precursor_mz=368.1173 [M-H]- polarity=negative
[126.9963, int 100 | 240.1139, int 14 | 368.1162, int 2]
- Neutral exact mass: 369.1244
- Molecular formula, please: C20H20ClN3O2
- Fragment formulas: 240.1139 C14H14N3O-; 126.9963 C6H4ClO-
- Tentative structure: N#Cc1ccc(NCC(=O)N2CCC(Oc3ccccc3Cl)CC2)cc1
- MS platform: Bruker timsTOF Pro 2
- Energy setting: 20 eV
- CCS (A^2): 201.5
